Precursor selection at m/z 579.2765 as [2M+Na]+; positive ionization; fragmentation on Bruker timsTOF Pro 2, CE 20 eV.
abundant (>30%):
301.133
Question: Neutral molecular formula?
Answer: C15H19FN2O2
Question: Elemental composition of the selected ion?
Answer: C30H38F2N4NaO4+
Question: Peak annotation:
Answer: 301.133 C15H19FN2NaO2+
